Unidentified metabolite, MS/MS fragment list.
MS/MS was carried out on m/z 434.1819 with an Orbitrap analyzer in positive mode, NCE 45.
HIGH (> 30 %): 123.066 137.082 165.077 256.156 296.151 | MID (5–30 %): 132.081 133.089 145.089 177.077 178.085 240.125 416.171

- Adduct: [M+H]+
- Composition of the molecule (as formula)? C23H23N5O4
- Predicted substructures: amide; aniline nitrogen; benzene ring; piperazine; pyrimidine
- Write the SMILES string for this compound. c1cc2c(cc1OCC(=O)Nc1cc(N3CCN(c4ccccc4)CC3)ncn1)OCO2
